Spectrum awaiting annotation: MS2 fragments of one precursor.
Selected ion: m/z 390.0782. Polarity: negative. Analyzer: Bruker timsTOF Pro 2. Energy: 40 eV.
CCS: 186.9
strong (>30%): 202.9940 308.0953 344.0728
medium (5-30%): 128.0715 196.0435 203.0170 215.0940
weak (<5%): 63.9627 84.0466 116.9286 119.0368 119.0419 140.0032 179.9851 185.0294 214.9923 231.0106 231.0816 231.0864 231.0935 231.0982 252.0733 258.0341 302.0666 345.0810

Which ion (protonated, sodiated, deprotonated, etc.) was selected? [M+HCOO]-. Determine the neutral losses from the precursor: CH2O2 (formic acid from the adduct) to 344.0728. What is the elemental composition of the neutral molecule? C15H20ClNO4S. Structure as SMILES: CCS(=O)(=O)c1cc(Cl)cc(CNC(=O)C2CCCCO2)c1.
